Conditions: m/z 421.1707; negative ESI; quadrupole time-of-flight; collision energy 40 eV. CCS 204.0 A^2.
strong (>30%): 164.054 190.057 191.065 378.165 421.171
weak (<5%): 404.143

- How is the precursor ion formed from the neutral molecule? [M-H]-
- Which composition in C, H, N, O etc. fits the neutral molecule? C23H26N4O2S
- Anyone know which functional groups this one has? amide; aniline nitrogen; nitrile; benzene ring; thiophene
- Structure, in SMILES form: c1cccc2c1N(CC(=O)Nc1sc3c(c1C#N)CCCCC3)C(C)CC2C(N)=O
